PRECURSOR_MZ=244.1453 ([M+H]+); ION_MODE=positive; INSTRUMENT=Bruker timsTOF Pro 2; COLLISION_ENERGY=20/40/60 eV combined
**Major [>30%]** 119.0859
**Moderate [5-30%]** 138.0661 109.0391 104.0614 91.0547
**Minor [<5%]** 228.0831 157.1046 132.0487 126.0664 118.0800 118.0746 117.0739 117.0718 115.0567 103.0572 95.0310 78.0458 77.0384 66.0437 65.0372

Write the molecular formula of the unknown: C14H17N3O
Fragment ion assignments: 138.0661 C6H8N3O+, 119.0859 C9H11+, 109.0391 C5H5N2O+, 104.0614 C8H8+, 91.0547 C7H7+
What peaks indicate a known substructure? 91.0547 = benzyl/tropylium; 77.0384 = phenyl
Substructures: amide; benzene ring; pyrazole
Enter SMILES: Cc1ccc(CNC(=O)c2cc(C)n[nH]2)c(C)c1
Compound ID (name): N-[(2,4-dimethylphenyl)methyl]-3-methyl-1H-pyrazole-5-carboxamide
